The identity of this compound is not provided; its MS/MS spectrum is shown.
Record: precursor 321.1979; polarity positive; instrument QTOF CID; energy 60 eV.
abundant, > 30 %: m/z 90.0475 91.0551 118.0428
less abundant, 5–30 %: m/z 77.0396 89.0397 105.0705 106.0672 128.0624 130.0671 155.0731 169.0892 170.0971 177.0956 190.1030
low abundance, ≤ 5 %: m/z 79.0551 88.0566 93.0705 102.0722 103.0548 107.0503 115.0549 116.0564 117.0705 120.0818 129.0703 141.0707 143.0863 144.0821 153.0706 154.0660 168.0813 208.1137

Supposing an [M+H]+ ion, M works out to 321.1979 - 1.0073 = 320.1906 Da.
Of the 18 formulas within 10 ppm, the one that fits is C18H25FN2O2 (+1.9 ppm, RDBE 7).
Key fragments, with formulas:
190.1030 C12H13FN+, loss of C6H13NO2
177.0956 C11H12FN+, loss of C7H14NO2
130.0671 C6H9FNO+, loss of C12H17NO
118.0428 C5H7FO2+, loss of C13H19N2
106.0672 C4H9FNO+, loss of C14H17NO
105.0705 C5H10FO+, loss of C13H16N2O
91.0551 C4H8FO+, loss of C14H18N2O
90.0475 C4H7FO+, loss of C14H19N2O
89.0397 C4H6FO+, loss of C14H20N2O
Compound: O=C(c1ccc(CN2CCCCC2)cc1)N1CC(F)CC1CO; Formula: C18H25FN2O2
Note: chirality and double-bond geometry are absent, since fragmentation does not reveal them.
